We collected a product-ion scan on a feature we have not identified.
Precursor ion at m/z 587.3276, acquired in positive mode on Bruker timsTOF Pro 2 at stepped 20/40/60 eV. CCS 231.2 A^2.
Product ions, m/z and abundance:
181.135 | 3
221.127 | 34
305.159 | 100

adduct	[2M+Na]+
neutral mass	282.1692
fragments	305.159 C13H22N4NaO3+, 221.127 C10H18N2NaO2+
formula	C13H22N4O3
rdbe	5
groups	amide, alcohol, tertiary amine, piperazine
smiles	Cc1noc(C2CN(C(=O)CC(C)(C)O)CCN2C)n1
